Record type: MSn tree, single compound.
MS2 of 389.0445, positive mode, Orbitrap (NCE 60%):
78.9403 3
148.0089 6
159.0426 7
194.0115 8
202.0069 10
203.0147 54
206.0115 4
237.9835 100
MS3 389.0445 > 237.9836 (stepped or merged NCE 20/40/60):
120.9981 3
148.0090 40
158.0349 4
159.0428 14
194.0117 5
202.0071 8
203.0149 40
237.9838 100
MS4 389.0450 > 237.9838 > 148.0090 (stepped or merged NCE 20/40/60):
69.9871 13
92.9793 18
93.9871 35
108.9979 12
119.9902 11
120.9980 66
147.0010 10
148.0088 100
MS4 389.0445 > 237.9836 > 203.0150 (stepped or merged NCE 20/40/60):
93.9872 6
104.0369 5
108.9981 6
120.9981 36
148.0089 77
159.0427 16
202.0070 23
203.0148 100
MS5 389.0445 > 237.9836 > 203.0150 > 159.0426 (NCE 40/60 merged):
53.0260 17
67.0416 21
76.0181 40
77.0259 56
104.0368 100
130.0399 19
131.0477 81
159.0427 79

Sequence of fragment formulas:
C15H13ClF3N4OS+ -(C6H8F3N)-> C9H5ClN3OS+ -(Cl)-> C9H5N3OS+ -(CS)-> C8H5N3O+
ADDUCT	[M+H]+
FORMULA	C15H12ClF3N4OS
SMILES	O=C(Nc1cnc(-c2ccc(Cl)s2)nc1)N1CC2CC2(C(F)(F)F)C1
